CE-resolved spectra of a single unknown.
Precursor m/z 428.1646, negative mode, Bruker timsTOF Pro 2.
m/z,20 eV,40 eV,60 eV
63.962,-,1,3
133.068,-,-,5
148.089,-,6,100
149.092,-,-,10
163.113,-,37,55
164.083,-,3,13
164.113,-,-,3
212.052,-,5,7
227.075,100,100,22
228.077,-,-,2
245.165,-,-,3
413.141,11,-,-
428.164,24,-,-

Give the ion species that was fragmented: [M-H]-. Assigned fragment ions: 413.141 C21H23N3O4S-; 227.075 C11H15O3S-; 163.113 C11H15O-. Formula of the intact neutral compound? C22H27N3O4S. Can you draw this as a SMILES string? n1(-c2ccccc2)c(=O)c(NS(=O)(=O)c2cc(C(C)C)c(OC)cc2C)c(C)n1C.
